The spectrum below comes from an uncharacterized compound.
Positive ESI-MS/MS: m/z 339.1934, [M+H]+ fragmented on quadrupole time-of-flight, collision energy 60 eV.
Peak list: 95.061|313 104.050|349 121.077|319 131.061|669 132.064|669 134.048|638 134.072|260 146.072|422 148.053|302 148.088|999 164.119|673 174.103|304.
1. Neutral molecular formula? C18H22N6O
2. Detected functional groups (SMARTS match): aniline nitrogen, benzene ring, piperazine, imidazole, pyrimidine
3. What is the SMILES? CC(C)c1nccc(N2CCN(c3cccc4[nH]c(=O)[nH]c34)CC2)n1
